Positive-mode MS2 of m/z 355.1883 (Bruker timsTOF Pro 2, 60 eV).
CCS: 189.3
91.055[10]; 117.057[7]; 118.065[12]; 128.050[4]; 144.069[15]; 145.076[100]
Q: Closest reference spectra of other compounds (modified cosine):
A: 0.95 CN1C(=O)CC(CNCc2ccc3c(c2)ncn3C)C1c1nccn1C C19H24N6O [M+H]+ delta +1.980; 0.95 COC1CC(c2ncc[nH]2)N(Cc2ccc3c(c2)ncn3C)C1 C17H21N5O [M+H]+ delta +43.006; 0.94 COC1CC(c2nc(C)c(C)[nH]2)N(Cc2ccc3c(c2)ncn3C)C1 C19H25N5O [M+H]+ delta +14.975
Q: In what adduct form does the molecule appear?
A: [M+H]+
Q: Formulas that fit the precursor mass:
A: C15H23FN6O3 (-1.5 ppm), C18H22N6O2 (+1.7 ppm), C19H31O2PS (+7.9 ppm), C13H20F2N10 (-8.5 ppm); 52 CHNOPSFCl formulas within 10 ppm
Q: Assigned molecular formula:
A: C18H22N6O2
Q: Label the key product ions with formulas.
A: 145.076 C9H9N2+; 144.069 C9H8N2+; 128.050 C9H6N+; 91.055 C7H7+
Q: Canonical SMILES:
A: CC(=O)NC1(c2nc(C)no2)CCN(Cc2ccc3c(c2)ncn3C)C1
